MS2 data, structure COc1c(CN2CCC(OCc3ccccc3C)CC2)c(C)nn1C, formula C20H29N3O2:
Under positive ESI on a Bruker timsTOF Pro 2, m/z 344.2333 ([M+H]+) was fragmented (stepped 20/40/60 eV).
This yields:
5-30% at m/z 95.061 [C5H7N2+] 123.056 [C6H7N2O+] 124.064 [C6H8N2O+].
above 30% of base peak at m/z 139.087 [C7H11N2O+].
Ion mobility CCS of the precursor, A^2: 189.3
